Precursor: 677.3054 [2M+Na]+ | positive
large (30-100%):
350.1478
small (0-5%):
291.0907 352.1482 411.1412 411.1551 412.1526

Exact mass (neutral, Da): 327.1583. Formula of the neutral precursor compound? C18H21N3O3. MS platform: Bruker timsTOF Pro 2. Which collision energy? 20 eV. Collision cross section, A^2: 255.7.
